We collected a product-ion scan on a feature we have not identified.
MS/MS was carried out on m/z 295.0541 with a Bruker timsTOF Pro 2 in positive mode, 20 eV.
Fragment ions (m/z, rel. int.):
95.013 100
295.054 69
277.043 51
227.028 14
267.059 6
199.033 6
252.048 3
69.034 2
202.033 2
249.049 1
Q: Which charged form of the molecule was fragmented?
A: [M+H]+
Q: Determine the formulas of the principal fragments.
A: 277.043 C16H9N2OS+, 267.059 C15H11N2OS+, 227.028 C12H7N2OS+, 199.033 C11H7N2S+, 95.013 C5H3O2+
Q: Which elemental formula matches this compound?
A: C16H10N2O2S
Q: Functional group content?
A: amide, nitrile, benzene ring, furan, thiophene
Q: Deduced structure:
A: N#Cc1cc(-c2ccccc2)sc1NC(=O)c1ccco1
Q: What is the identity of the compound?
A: N-(3-cyano-5-phenylthiophen-2-yl)furan-2-carboxamide
